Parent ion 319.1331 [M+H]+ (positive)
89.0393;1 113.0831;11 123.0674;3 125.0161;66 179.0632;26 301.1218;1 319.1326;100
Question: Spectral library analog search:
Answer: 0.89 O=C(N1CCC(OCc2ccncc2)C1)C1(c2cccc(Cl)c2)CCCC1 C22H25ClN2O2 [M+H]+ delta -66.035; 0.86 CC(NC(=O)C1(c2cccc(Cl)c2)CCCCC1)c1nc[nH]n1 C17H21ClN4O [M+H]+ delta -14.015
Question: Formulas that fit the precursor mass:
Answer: C18H19FO4 (-2.9 ppm), C16H19ClN4O (+3.4 ppm), C12H25Cl2FN2O2 (-5.9 ppm), C13H23ClN4OS (-7.2 ppm), C17H14N6O (+9.2 ppm); 54 CHNOPSFCl formulas within 10 ppm
Question: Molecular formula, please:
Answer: C16H19ClN4O
Question: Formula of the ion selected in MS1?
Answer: C16H20ClN4O+
Question: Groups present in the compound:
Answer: amide; benzene ring; aryl chloride
Question: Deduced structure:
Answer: C1(C(=O)Nc2nc(C)n(C)n2)(c2ccc(Cl)cc2)CCCC1
Question: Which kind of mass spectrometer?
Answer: Bruker timsTOF Pro 2
Question: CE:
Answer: 20/40/60 eV combined
Question: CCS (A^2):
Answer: 180.3
